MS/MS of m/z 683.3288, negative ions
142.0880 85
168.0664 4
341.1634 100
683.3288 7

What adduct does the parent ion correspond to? [2M-H]-. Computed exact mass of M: 342.1692. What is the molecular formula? C18H22N4O3. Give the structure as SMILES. O=C(Nc1cnn(Cc2ccccc2)c1)NC1CCC(C(=O)O)CC1. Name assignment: 4-{[(1-benzyl-1H-pyrazol-4-yl)carbamoyl]amino}cyclohexane-1-carboxylic acid. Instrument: Bruker timsTOF Pro 2. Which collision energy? stepped 20/40/60 eV. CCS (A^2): 285.6.
